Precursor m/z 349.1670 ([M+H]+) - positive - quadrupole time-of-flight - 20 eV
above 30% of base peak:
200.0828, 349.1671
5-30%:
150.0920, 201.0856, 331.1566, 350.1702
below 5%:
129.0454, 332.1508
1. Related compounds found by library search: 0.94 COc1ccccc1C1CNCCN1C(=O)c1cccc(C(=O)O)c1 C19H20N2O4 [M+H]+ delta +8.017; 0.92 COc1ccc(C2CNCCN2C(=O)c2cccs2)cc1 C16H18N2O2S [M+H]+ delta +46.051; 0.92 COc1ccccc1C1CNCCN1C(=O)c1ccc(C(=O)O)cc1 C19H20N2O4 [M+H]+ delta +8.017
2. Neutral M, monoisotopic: 348.1586
3. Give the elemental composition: C20H20N4O2
4. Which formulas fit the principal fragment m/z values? 331.1566 C20H19N4O+, 200.0828 C11H10N3O+, 150.0920 C9H12NO+
5. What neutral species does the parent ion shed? H2O (water) to 331.1566
6. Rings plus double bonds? 13
7. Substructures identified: amide; methoxy; secondary amine; benzene ring; piperazine
8. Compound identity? 2-[3-(2-methoxyphenyl)piperazine-1-carbonyl]quinoxaline
9. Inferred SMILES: O(C)c1ccccc1C1CN(C(=O)c2cnc3ccccc3n2)CCN1
